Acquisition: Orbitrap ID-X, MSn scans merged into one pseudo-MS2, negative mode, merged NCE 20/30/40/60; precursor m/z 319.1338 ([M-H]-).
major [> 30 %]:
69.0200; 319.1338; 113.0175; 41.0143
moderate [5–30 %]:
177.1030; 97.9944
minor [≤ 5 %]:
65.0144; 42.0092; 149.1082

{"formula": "C14H20N6OS", "groups": "amide; thiazole", "smiles": "Cc1cnc(NC(=O)CC2(Cn3cnnn3)CCCCC2)s1"}
